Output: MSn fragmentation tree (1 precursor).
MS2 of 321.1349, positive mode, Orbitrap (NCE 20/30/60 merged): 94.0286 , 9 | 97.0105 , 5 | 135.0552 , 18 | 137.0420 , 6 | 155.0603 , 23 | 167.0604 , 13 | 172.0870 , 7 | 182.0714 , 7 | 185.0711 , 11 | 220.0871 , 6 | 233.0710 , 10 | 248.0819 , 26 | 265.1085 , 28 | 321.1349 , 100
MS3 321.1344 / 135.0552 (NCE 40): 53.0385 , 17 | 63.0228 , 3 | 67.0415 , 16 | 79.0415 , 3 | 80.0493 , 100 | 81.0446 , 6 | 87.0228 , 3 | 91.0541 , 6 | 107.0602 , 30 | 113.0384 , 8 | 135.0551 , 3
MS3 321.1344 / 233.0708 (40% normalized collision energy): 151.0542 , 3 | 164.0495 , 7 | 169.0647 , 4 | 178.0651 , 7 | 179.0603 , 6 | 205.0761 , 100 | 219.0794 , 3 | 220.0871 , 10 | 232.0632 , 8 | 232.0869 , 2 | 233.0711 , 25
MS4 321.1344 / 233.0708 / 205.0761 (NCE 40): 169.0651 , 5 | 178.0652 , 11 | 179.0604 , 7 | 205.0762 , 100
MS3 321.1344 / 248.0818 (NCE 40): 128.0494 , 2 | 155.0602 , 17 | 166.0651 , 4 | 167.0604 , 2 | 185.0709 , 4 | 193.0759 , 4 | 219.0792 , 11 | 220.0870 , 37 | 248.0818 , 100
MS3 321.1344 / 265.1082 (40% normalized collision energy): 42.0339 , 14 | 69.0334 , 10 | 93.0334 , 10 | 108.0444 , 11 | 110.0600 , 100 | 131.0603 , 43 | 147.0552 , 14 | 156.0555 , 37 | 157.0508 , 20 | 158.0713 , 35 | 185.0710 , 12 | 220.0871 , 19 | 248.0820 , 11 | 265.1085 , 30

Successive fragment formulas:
C18H17N4O2+, minus C11H10N2O gives C7H7N2O+
C18H17N4O2+, minus C3H8N2O gives C15H9N2O+, minus CO gives C14H9N2+
C18H17N4O2+, minus C3H7NO gives C15H10N3O+
C18H17N4O2+, minus C3H4O gives C15H13N4O+
{"adduct": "[M+H]+", "formula": "C18H16N4O2", "smiles": "CCC(=O)N1N=C(c2ccco2)CC1c1ccc2nccnc2c1"}
